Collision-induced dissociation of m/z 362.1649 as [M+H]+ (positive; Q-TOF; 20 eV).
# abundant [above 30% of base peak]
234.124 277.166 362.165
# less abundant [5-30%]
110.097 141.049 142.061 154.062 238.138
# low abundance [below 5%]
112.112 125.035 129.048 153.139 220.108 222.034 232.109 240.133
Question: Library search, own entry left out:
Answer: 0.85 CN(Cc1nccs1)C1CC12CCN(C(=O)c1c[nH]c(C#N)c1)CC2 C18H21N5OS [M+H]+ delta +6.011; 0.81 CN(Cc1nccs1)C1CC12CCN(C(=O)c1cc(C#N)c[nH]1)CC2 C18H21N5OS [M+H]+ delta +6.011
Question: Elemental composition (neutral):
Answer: C17H23N5O2S
Question: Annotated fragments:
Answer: 277.166 C14H21N4O2+, 234.124 C12H16N3O2+, 110.097 C7H12N+
Question: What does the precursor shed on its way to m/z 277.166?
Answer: C3H3NS
Question: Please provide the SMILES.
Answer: Cc1n[nH]c(C(=O)N2CCC3(CC2)CC3N(C)Cc2nccs2)c1O
